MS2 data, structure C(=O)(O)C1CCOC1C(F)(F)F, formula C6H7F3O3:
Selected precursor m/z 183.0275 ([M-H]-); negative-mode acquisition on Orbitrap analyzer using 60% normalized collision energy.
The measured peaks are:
High [over 30%]:
49.0079 [C4H-],69.0141
Mid [5 to 30%]:
68.9953 [CF3-]
